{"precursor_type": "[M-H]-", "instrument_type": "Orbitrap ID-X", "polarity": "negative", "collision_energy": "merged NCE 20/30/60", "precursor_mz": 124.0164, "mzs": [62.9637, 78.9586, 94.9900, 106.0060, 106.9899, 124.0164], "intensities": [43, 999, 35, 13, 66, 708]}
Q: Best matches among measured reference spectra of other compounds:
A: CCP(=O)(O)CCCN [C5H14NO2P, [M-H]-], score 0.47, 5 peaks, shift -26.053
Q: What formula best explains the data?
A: C2H8NO3P
Q: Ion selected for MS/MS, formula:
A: C2H7NO3P-
Q: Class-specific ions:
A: 78.9586 = metaphosphate
Q: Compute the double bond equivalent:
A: 0
Q: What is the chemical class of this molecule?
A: Organic acids and derivatives > Organic phosphonic acids and derivatives > Organic phosphonic acids
Q: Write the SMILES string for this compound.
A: NCCP(=O)(O)O
Q: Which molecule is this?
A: (2-Aminoethyl)phosphonic acid
